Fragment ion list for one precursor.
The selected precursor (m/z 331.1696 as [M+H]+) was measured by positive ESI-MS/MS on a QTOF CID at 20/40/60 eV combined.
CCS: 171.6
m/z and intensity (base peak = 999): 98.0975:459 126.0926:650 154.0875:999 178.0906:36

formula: C15H26N2O4S
smiles: O=C1CCCCCN1CC(=O)N1CCCC(CS(C)(=O)=O)C1
